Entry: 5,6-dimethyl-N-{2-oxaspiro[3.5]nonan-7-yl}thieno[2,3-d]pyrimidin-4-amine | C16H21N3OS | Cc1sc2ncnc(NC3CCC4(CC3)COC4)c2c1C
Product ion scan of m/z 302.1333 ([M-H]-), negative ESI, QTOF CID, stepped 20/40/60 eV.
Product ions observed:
m/z 302.1336;100[C16H20N3OS-] 178.0458;87[C8H8N3S-] 272.1242;79[C15H18N3S-] 204.0593;16[C10H10N3S-]
